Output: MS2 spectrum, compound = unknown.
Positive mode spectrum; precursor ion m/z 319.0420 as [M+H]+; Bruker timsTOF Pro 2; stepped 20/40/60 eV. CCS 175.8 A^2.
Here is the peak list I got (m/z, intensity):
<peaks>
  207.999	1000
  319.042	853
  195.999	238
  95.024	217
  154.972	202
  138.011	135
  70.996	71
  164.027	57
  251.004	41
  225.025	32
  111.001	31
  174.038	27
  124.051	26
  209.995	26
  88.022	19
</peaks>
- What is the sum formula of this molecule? C14H11ClN4OS
- Output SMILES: O=C(NCc1cnc(-c2ccc(Cl)cc2)s1)c1cc[nH]n1
